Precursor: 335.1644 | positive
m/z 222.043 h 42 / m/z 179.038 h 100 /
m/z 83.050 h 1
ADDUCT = [M+H]+
FORMULA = C17H23ClN4O
FRAGMENTS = 222.043 C10H9ClN3O+, 179.038 C9H8ClN2+
RDBE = 8
SMILES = Cn1c(CNC(=O)N2CC(C)(C)C2(C)C)nc2cccc(Cl)c21
NAME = N-[(7-chloro-1-methyl-1H-1,3-benzodiazol-2-yl)methyl]-2,2,3,3-tetramethylazetidine-1-carboxamide
INSTRUMENT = Bruker timsTOF Pro 2
COLLISION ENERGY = 40 eV
CCS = 183.7
